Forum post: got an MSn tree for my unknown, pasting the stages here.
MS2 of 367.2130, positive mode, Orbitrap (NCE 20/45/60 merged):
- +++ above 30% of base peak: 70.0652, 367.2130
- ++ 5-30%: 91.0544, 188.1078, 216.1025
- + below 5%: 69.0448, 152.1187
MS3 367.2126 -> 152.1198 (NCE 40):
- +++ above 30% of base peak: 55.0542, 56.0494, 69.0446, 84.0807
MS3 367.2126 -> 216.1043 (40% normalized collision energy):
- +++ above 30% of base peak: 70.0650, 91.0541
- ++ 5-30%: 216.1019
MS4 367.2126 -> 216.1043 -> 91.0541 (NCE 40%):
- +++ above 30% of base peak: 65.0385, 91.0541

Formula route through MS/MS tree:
C21H27N4O2+ -(C11H11N4O)-> C10H16O+
adduct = [M+H]+
formula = C21H26N4O2
smiles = O=C(C1CCCN1C(=O)Cc1ccccc1)N1CCC(n2ccnc2)CC1
